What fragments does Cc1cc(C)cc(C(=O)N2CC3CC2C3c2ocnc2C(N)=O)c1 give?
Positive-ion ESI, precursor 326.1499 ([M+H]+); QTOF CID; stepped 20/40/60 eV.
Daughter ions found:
133.066 999 C9H9O+
105.070 426 C8H9+
326.150 117 C18H20N3O3+
79.054 82
103.054 70 C8H7+
77.039 69 C6H5+
137.071 33 C7H9N2O+
149.071 23 C8H9N2O+
